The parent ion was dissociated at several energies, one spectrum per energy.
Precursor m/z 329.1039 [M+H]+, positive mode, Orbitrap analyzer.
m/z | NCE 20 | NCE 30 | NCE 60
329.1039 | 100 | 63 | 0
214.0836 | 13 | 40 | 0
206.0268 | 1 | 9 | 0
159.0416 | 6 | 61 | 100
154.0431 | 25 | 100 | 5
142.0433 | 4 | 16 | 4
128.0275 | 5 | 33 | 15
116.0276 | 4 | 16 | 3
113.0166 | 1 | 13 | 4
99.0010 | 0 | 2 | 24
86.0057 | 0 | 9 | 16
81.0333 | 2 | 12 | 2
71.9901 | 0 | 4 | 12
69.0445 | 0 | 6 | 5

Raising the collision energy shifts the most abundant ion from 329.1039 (C14H16F3N4S+) to 159.0416 (C8H6F3+).
formula	C14H15F3N4S
smiles	Cc1nnc(N2CC(NCc3cccc(C(F)(F)F)c3)C2)s1
name	1-(5-methyl-1,3,4-thiadiazol-2-yl)-N-{[3-(trifluoromethyl)phenyl]methyl}azetidin-3-amine
